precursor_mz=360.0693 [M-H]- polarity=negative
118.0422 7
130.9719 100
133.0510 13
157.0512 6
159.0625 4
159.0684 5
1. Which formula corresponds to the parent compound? C16H16ClN5OS
2. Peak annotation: 159.0684 C8H7N4-, 157.0512 C8H5N4-, 133.0510 C6H5N4-, 130.9719 C5H4ClS-
3. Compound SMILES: Cc1csc(C(=O)N2CCC(Nc3ccc4nccn4n3)C2)c1Cl
4. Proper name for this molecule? 1-(3-chloro-4-methylthiophene-2-carbonyl)-N-{imidazo[1,2-b]pyridazin-6-yl}pyrrolidin-3-amine
5. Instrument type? Bruker timsTOF Pro 2
6. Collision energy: 60 eV
7. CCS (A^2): 198.7
